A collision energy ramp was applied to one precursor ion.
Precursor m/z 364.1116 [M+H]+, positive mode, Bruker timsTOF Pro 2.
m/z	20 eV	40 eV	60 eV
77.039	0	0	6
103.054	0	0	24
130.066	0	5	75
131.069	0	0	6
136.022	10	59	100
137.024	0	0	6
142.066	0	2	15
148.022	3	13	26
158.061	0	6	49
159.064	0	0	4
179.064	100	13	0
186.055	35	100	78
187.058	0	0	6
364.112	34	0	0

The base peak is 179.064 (C9H11N2S+) when the collision energy is low and 136.022 (C7H6NS+) when it is high.
What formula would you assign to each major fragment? 186.055 C11H8NO2+, 179.064 C9H11N2S+, 158.061 C10H8NO+, 148.022 C8H6NS+, 142.066 C10H8N+, 136.022 C7H6NS+, 130.066 C9H8N+. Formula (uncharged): C20H17N3O2S. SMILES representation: Cc1ccc2ncc(C(=O)N(C)Cc3nc4ccccc4s3)c(O)c2c1.
